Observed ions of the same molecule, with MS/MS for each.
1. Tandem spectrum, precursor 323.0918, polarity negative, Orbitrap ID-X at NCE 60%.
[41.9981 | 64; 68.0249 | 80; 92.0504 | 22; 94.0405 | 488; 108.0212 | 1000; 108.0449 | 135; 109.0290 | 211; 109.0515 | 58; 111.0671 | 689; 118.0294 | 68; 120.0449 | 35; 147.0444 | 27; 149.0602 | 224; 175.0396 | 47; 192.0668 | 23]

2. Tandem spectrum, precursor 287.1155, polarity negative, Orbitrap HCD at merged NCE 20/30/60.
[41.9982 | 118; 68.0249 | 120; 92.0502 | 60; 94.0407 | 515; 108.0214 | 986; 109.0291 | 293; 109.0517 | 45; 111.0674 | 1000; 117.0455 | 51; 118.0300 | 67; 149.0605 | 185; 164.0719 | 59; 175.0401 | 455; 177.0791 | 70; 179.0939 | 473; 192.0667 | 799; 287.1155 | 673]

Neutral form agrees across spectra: 288.1224 from 323.0918 as [M+Cl]-, 288.1228 from 287.1155 as [M-H]-.
FORMULA	C14H16N4O3
FRAGMENTS	from the [M-H]- precursor, 192.0667 C10H10NO3-, 179.0939 C8H11N4O-, 175.0401 C10H7O3-, 111.0674 C4H7N4-, 94.0407 C4H4N3-
SMILES	CC(NC(=O)C1Oc2ccccc2OC1C)c1ncn[nH]1
